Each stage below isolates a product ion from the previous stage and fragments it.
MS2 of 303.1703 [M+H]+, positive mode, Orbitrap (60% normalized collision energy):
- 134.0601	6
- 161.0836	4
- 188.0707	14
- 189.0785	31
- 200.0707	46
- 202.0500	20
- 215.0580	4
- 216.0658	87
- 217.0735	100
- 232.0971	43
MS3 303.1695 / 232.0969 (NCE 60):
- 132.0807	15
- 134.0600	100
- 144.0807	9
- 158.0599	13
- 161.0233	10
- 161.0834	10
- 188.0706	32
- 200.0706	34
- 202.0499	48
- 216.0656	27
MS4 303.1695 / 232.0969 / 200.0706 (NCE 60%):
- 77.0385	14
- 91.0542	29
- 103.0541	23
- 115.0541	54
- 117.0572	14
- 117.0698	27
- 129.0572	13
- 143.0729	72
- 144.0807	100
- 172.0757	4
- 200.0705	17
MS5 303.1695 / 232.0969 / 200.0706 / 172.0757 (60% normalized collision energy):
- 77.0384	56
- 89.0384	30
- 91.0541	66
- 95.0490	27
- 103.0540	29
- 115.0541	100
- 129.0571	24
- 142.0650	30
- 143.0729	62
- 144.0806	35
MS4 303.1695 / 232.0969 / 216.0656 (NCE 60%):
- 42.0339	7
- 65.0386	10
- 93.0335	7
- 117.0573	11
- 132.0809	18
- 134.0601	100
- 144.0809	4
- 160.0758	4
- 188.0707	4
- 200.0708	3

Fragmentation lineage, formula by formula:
C17H23N2O3+, minus C4H9N gives C13H14NO3+, minus CH4O gives C12H10NO2+, minus CO gives C11H10NO+
C17H23N2O3+, minus C4H9N gives C13H14NO3+, minus CH4 gives C12H10NO3+
1. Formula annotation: C17H22N2O3
2. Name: 5,8-dimethoxy-2-methyl-3-(1-pyrrolidinylmethyl)-4-quinolinol
3. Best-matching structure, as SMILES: COc1ccc(OC)c2c(=O)c(CN3CCCC3)c(C)[nH]c12
